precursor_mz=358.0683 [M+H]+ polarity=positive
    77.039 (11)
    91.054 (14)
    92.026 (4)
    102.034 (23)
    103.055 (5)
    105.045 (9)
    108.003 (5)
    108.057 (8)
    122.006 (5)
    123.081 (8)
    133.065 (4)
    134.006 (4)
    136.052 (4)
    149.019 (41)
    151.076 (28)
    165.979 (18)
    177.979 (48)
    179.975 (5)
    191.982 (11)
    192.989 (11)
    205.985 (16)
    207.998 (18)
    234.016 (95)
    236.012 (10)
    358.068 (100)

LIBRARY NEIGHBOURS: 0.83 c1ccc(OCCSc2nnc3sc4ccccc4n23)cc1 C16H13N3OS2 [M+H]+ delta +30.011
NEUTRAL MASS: 357.0606
CANDIDATE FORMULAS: C25H11NS (-0.6 ppm), C17H15N3O2S2 (+1.3 ppm), C9H18Cl2N7O2P (-7.4 ppm), C11H20ClN3O4S2 (+7.4 ppm); 125 CHNOPSFCl formulas within 10 ppm
FORMULA: C17H15N3O2S2
PRECURSOR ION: C17H16N3O2S2+
RDBE: 12
SMILES: COc1cccc(OCCSc2nnc3sc4ccccc4n23)c1
INSTRUMENT: Bruker timsTOF Pro 2
COLLISION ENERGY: 20/40/60 eV combined
CCS: 181.8
